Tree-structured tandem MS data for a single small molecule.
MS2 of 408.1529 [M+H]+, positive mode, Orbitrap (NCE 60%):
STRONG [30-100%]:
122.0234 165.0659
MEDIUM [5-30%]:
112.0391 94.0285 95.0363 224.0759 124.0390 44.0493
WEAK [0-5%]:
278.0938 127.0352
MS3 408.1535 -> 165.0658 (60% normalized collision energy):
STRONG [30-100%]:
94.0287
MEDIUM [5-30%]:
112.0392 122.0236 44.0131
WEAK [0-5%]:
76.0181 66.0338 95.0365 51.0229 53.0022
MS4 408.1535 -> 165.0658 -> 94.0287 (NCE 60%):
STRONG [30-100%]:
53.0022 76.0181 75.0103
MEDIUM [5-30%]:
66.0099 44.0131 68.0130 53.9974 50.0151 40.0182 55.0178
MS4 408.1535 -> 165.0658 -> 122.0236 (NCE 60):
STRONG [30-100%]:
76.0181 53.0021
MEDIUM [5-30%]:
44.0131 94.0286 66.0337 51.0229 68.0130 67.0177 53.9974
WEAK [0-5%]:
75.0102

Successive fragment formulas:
C20H21F3N3O3+ -(C12H12F3NO)-> C8H9N2O2+ -(C3H5NO)-> C5H4NO+
C20H21F3N3O3+ -(C12H12F3NO)-> C8H9N2O2+ -(C2H5N)-> C6H4NO2+
FORMULA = C20H20F3N3O3
SMILES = CC(C)Oc1cncc(C(=O)N2CCNC(=O)C2c2ccc(C(F)(F)F)cc2)c1
